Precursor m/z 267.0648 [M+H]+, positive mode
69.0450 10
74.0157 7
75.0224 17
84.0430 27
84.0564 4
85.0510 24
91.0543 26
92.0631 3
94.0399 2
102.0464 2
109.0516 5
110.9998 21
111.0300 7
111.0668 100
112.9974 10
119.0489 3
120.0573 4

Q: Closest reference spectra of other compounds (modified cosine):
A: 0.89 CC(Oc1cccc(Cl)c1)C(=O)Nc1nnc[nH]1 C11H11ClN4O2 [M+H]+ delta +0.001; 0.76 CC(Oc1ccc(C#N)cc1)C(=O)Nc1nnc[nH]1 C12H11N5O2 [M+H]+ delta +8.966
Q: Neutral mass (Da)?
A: 266.0571
Q: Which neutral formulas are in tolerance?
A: C6H14ClF3N4S (-1.7 ppm), C11H11ClN4O2 (+1.8 ppm), C11H10F4O3 (+3.4 ppm), C11H19ClOS2 (+3.5 ppm); 36 CHNOPSFCl formulas within 10 ppm
Q: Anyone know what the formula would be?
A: C11H11ClN4O2
Q: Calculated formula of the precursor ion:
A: C11H12ClN4O2+
Q: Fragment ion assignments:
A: 111.0668 C4H7N4+; 111.0300 C3H3N4O+; 110.9998 C6H4Cl+; 109.0516 C4H5N4+; 91.0543 C7H7+; 85.0510 C2H5N4+; 75.0224 C6H3+; 74.0157 C6H2+
Q: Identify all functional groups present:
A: amide, benzene ring, aryl chloride
Q: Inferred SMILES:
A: CC(Oc1ccccc1Cl)C(=O)Nc1nnc[nH]1
Q: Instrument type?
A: Bruker timsTOF Pro 2
Q: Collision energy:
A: 60 eV
Q: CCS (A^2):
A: 156.2
